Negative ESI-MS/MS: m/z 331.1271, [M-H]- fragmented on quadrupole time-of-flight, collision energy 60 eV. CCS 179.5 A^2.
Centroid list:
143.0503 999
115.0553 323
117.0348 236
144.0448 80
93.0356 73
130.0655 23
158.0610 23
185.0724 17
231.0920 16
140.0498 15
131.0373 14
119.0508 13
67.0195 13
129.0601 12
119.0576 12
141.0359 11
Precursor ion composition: C18H17F2N2O2-
What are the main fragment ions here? 144.0448 C9H6NO-; 143.0503 C10H7O-; 117.0348 C8H5O-; 115.0553 C9H7-
m/z 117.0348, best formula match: C8H5O-
Which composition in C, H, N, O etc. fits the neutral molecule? C18H18F2N2O2
Annotated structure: Cc1ccnc(CNC(=O)C2Cc3ccccc3OC2C(F)F)c1
